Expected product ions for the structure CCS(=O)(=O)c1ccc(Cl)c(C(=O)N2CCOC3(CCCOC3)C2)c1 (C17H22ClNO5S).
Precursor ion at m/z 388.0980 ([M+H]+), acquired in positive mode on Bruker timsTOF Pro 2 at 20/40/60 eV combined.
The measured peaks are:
**abundant [over 30%]** 97.066; 202.957; 230.989; 304.041; 388.100
**less abundant [5 to 30%]** 79.055; 137.987; 275.014
**low abundance [up to 5%]** 77.039; 292.043
